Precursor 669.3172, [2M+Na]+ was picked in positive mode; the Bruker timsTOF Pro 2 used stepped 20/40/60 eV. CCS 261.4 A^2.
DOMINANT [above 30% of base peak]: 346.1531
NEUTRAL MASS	323.1634
FORMULA	C19H21N3O2
FRAGMENTS	346.1531 C19H21N3NaO2+
RDBE	11
